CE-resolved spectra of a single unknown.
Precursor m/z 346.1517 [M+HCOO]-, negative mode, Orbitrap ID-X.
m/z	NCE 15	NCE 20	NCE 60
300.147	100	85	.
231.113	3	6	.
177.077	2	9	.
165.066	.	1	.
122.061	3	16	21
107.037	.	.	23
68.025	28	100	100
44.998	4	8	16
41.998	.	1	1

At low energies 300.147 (C15H18N5O2-) dominates the spectrum; 68.025 (C2H2N3-) does so at high energies.
Question: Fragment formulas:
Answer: 300.147 C15H18N5O2-; 122.061 C7H8NO-; 68.025 C2H2N3-
Question: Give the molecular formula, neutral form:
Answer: C15H19N5O2
Question: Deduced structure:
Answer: COc1cccc(NC(=O)N2CCCC2Cn2cncn2)c1
